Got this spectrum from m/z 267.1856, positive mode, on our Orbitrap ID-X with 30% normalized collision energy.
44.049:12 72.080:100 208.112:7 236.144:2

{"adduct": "[M+H]+", "formula": "C18H22N2", "class": "Benzazepines / Dibenzazepines", "groups": "secondary amine; aniline nitrogen; benzene ring", "smiles": "CNCCCN1c2ccccc2CCc2ccccc21", "name": "desipramine"}
